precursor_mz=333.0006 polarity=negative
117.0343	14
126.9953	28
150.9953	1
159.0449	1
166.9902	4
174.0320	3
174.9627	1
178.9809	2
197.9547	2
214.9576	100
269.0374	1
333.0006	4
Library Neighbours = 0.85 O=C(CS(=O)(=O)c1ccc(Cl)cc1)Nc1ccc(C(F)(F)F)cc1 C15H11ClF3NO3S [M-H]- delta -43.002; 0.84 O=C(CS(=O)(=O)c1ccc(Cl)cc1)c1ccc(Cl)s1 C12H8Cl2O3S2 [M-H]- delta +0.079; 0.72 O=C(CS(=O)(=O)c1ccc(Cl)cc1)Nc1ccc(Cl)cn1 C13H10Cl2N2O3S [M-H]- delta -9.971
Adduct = [M-H]-
Candidate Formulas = C17H7ClN4S (-0.4 ppm), C9H2F4N6O4 (+1.5 ppm), C16H11ClO4S (+3.6 ppm), C15H11O5PS (+4.2 ppm); 58 CHNOPSFCl formulas within 5 ppm
Formula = C16H11ClO4S
Fragments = 214.9576 C8H4ClO3S-, 117.0343 C8H5O-
Smiles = S(=O)(=O)(CC(=O)c1cc2ccccc2o1)c1ccc(Cl)cc1
Instrument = Orbitrap ID-X
Collision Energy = NCE 45%
